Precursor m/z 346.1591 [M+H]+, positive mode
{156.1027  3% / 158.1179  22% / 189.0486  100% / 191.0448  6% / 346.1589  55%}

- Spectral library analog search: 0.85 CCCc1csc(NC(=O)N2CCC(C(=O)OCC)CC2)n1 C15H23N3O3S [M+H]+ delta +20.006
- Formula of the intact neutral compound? C18H23N3O2S
- Structural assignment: CC1CC(C(=O)O)CC(C)N1Cc1csc(Nc2ccccc2)n1
- Which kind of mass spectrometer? Bruker timsTOF Pro 2
- CE: 20 eV
- Collision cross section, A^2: 182.7
